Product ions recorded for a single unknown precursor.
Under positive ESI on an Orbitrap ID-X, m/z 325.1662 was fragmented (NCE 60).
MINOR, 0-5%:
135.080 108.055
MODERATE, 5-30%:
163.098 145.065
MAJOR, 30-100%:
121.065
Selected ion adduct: [M+H]+. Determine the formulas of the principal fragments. 163.098 C8H11N4+; 145.065 C10H9O+; 121.065 C8H9O+. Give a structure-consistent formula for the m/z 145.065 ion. C10H9O+. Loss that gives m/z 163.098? C10H10O2. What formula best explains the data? C18H20N4O2. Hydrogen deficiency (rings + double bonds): 11. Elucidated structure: CCc1nc2c(NC(=O)CCc3ccc(OC)cc3)cccn2n1. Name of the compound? N-{2-ETHYL-[1,2,4]TRIAZOLO[1,5-A]PYRIDIN-8-YL}-3-(4-METHOXYPHENYL)PROPANAMIDE.
